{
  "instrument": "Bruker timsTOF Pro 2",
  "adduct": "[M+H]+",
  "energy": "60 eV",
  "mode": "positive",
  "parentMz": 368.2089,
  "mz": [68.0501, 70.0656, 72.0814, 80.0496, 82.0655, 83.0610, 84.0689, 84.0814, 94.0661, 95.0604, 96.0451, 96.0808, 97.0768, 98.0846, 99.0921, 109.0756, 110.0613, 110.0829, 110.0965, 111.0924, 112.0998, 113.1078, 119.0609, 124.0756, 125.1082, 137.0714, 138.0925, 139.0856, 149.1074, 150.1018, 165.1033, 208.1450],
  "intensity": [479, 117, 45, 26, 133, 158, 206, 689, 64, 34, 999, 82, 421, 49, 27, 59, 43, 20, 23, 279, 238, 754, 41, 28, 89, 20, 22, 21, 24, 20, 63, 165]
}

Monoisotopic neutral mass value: 367.2008. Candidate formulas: C11H27FN9O2P (+1.9 ppm), C20H25N5O2 (+2.2 ppm), C14H27F2N5O4 (-4.1 ppm); 34 CHNOPSFCl formulas within 10 ppm. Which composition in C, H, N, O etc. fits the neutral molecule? C20H25N5O2. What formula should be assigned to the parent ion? C20H26N5O2+. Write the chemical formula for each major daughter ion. 113.1078 C6H13N2+, 97.0768 C5H9N2+, 96.0451 C5H6NO+, 84.0814 C5H10N+, 68.0501 C4H6N+. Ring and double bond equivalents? 11. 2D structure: Cc1ccc(-c2noc(C(C)N3CCN(Cc4cnoc4C)CC3)n2)cc1.
